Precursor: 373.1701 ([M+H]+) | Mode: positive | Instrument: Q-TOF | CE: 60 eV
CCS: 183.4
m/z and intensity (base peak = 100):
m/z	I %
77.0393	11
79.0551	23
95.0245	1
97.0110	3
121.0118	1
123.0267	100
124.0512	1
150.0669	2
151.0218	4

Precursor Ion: C19H25N4O2S+
Formula: C19H24N4O2S
Smiles: CCOc1ccnc(N2CCCN(C(=O)c3sccc3C3CC3)CC2)n1
